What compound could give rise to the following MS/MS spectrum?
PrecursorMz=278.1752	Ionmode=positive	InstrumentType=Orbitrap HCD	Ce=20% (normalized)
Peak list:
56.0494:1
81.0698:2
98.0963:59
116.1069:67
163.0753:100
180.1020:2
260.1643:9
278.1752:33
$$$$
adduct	[M+H]+
fragments	260.1643 C16H22NO2+, 163.0753 C10H11O2+, 116.1069 C6H14NO+, 98.0963 C6H12N+
formula	C16H23NO3
groups	amide, phenol, alcohol, benzene ring
smiles	CC(C)c1ccc(C(=O)NC2CCCCC2O)c(O)c1
